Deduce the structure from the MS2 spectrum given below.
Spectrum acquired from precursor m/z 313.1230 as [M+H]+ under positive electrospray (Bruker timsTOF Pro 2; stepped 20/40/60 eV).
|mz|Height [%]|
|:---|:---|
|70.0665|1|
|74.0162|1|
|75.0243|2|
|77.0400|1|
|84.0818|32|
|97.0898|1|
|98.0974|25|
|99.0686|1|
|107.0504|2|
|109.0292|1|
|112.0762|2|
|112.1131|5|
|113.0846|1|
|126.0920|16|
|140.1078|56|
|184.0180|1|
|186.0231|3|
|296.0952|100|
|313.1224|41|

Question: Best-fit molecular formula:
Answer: C14H20N2O4S
Question: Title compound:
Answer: 4-[2-(2-methylpiperidin-1-yl)-2-oxoethoxy]benzene-1-sulfonamide
Question: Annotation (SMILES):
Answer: CC1CCCCN1C(=O)COc1ccc(S(N)(=O)=O)cc1
